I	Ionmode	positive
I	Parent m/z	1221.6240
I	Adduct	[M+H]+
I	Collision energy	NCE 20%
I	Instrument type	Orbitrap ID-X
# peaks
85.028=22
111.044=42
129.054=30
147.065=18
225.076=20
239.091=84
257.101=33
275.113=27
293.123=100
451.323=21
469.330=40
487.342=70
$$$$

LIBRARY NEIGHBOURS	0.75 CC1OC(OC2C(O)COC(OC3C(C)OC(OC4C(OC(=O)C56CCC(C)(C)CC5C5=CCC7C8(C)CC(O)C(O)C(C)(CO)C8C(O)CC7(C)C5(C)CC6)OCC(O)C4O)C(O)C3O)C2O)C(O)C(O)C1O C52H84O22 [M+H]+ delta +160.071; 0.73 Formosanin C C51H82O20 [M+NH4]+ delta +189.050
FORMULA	C59H96O26
FRAGMENTS	293.123 C12H21O8+, 257.101 C12H17O6+, 239.091 C12H15O5+, 129.054 C6H9O3+, 111.044 C6H7O2+
RDBE	12
NP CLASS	Terpenoids / Triterpenoids / Oleanane triterpenoids
SMILES	CC1OC(OC2C(O)COC(OC3C(C)OC(OC4C(OC(=O)C56CCC(C)(C)CC5C5=CCC7C8(C)CC(O)C(OC9OC(C)C(O)C(O)C9O)C(C)(CO)C8CCC7(C)C5(C)CC6O)OC(C)C(O)C4O)C(O)C3O)C2O)C(O)C(O)C1O
